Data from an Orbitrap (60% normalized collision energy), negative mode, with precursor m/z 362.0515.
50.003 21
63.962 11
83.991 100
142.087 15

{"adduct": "[M+Cl]-", "candidate_formulas": "C8H13F3N7O2P (+0.2 ppm), C12H17N5O2S2 (-0.8 ppm), C11H16ClF6NO (-1.1 ppm), C10H18ClN3O7 (-3.8 ppm), C12H11F6N3O (+4.5 ppm); 35 CHNOPSFCl formulas within 5 ppm", "formula": "C12H17N5O2S2", "precursor_ion": "C12H17ClN5O2S2-", "rdbe": "7", "smiles": "O=C(NCC(C)Nc1nc(CCOC)ns1)c1ccsn1"}
